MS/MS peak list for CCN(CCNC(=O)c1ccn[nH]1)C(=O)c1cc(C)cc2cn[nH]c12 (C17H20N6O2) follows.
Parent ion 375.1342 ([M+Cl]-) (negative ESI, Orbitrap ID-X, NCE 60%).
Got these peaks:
131.0617 : 100 [C8H7N2-] / 67.0301 : 28 [C3H3N2-] / 41.9983 : 26 [CNO-] / 245.1416 : 19 [C13H17N4O-] / 202.0991 : 18 [C11H12N3O-] / 174.0677 : 13 [C9H8N3O-] / 156.0570 : 10 [C9H6N3-] / 44.9980 : 9 / 138.0675 : 8 [C6H8N3O-] / 110.0361 : 5 [C4H4N3O-] / 66.0349 : 2 [C4H4N-]
